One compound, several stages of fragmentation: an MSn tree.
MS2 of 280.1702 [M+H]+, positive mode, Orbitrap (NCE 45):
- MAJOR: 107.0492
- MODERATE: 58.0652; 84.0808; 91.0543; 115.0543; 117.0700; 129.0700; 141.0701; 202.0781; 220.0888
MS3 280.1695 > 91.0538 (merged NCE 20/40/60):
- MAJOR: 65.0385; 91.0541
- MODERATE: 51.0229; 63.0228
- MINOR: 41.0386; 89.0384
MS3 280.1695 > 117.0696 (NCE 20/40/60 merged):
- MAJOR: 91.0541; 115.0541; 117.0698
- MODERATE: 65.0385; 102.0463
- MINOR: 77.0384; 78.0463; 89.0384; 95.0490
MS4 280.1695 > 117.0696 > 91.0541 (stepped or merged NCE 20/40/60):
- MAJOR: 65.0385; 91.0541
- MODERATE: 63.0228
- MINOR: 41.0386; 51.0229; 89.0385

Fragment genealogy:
C19H22NO+ -(C12H15NO)-> C7H7+
C19H22NO+ -(C10H13NO)-> C9H9+ -(C2H2)-> C7H7+
{"formula": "C19H21NO", "name": "doxepin", "smiles": "N(C)(C)CCC=C1c2ccccc2COc2ccccc21"}
